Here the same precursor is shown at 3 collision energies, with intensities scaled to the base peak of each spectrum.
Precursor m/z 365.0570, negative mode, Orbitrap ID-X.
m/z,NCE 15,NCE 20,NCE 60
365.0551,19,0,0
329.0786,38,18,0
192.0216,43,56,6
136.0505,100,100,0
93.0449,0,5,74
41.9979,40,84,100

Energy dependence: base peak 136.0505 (C6H6N3O-) at low CE -> 41.9979 (CNO-) at high CE.
Fragmented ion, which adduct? [M+Cl]-. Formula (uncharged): C16H15ClN4O2. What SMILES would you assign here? O=C(Nc1cccnc1)NC1CC(=O)N(c2ccc(Cl)cc2)C1.
